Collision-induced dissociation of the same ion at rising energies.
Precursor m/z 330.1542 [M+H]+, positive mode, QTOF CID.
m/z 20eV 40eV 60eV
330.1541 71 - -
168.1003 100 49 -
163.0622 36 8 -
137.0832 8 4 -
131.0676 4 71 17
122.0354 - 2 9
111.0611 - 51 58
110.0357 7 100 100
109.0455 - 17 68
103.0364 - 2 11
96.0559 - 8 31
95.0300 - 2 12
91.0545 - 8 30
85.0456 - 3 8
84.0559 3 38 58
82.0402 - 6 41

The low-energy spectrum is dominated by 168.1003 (C7H13F3N+), the high-energy spectrum by 110.0357 (C4H4N3O+).
fragments: 168.1003 C7H13F3N+; 163.0622 C7H7N4O+; 131.0676 C7H9F2+; 110.0357 C4H4N3O+; 103.0364 C5H5F2+; 96.0559 C4H6N3+; 84.0559 C3H6N3+; 82.0402 C3H4N3+
formula: C14H18F3N5O
smiles: C(=O)(Nc1ccn(CCC#N)n1)NC(C1CCCC1)C(F)(F)F
